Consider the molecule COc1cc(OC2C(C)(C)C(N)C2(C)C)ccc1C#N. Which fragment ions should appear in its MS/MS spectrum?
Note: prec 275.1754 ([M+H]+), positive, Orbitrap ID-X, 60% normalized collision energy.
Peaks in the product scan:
TALL (> 30 %)	67.054 [C5H7+]	95.085 [C7H11+]
MEDIUM (5–30 %)	55.054 [C4H7+]	79.054 [C6H7+]	81.070 [C6H9+]	91.054 [C7H7+]	109.101 [C8H13+]	110.109 [C8H14+]	146.060 [C9H8NO+]
SHORT (≤ 5 %)	41.038 [C3H5+]	43.054 [C3H7+]	65.038 [C5H5+]	68.062 [C5H8+]	69.070 [C5H9+]	93.070 [C7H9+]	186.055 [C11H8NO2+]
